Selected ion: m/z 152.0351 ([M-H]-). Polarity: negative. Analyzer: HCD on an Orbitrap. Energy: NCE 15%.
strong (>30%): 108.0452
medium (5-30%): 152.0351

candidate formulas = C5H9F2NS (0.0 ppm), C7H7NO3 (-1.4 ppm)
formula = C7H7NO3
neutral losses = CO2 (carbon dioxide) to 108.0452
groups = carboxylic acid; pyridine
smiles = Cc1cc(C(=O)O)[nH]c(=O)c1
